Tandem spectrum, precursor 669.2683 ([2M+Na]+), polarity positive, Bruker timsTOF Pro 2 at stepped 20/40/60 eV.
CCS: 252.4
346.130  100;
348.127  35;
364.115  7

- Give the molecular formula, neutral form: C16H22ClN3O2
- Elucidated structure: CC(C)N(Cc1cccc(Cl)c1)C(=O)CNC(=O)NC1CC1
- Which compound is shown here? N-[(3-chlorophenyl)methyl]-2-[(cyclopropylcarbamoyl)amino]-N-(propan-2-yl)acetamide
